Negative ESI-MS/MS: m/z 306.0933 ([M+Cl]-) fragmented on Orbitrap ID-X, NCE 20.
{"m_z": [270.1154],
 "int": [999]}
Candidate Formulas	C8H22ClN5OS (+2.0 ppm), C11H15F2N5O (-2.1 ppm), C14H14FN5 (+2.1 ppm), C7H22N5O2PS (+2.6 ppm), C10H19F2NO5 (+2.8 ppm); 8 CHNOPSFCl formulas within 5 ppm
Formula	C14H14FN5
Precursor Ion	C14H14ClFN5-
Fragments	270.1154 C14H13FN5-
Neutral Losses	ClH (hydrogen chloride) to 270.1154
Groups	benzene ring; pyrazole; pyrimidine; aryl fluoride
Smiles	Cc1c(CNc2ncnc3ccc(F)cc23)cnn1C
